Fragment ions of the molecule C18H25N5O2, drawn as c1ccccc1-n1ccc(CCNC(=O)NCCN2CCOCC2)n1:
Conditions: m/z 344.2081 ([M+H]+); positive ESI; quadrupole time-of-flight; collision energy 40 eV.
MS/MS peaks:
m/z|相対強度|帰属
257.140|48|C14H17N4O+
214.098|65|C12H12N3O+
188.119|130|C11H14N3+
171.092|999|C11H11N2+
157.098|983|C7H13N2O2+
114.092|474|C6H12NO+
113.071|56|C5H9N2O+
70.065|32|C4H8N+
